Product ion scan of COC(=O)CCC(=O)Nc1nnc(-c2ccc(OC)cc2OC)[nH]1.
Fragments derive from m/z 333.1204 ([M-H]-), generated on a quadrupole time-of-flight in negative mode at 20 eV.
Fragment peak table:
(204.0666 2)  (219.0890 20)  (257.1050 3)  (286.0718 8)  (301.0951 100)  (333.1208 19)
CCS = 183.1
